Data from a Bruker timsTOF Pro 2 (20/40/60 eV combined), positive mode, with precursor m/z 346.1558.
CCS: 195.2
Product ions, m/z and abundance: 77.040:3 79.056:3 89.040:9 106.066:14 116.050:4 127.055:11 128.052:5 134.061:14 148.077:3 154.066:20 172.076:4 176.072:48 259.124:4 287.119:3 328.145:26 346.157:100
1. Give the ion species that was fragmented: [M+H]+
2. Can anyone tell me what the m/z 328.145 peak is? C21H18N3O+
3. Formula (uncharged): C21H19N3O2
4. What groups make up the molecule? amide, benzene ring, pyridine
5. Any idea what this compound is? 4-(acetamidomethyl)-N-(5-phenylpyridin-2-yl)benzamide
6. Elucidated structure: CC(=O)NCc1ccc(C(=O)Nc2ccc(-c3ccccc3)cn2)cc1
